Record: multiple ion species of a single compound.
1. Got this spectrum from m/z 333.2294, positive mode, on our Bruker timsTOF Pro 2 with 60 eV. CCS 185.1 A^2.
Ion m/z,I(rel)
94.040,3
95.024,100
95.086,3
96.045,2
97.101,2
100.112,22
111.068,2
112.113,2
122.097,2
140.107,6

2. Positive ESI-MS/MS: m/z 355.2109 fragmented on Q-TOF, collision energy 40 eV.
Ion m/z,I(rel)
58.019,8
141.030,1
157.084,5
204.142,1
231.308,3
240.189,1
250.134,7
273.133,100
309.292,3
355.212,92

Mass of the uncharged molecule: 332.2221 from 333.2294 as [M+H]+; 332.2217 from 355.2109 as [M+Na]+.
Q: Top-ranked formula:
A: C18H28N4O2
Q: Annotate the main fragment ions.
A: from the [M+Na]+ precursor, 273.133 C12H18N4NaO2+
Q: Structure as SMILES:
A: c1cn(C2CCCCC2)nc1C(=O)NC1C(=O)NCC1(CC)CC
